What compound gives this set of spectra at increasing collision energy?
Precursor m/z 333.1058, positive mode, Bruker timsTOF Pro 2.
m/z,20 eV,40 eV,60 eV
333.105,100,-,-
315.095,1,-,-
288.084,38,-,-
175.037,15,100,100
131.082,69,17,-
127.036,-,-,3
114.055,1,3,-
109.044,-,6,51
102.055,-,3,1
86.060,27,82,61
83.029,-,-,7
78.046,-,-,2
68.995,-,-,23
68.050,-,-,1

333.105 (C14H16F3N2O4+) dominates at low energy and 175.037 (C8H6F3O+) at high energy.
ADDUCT	[M+H]+
FRAGMENTS	288.084 C13H13F3NO3+, 175.037 C8H6F3O+, 131.082 C5H11N2O2+, 86.060 C4H8NO+, 68.995 CF3+
FORMULA	C14H15F3N2O4
SMILES	NC(=O)C1CN(C(=O)Cc2ccc(OC(F)(F)F)cc2)CCO1
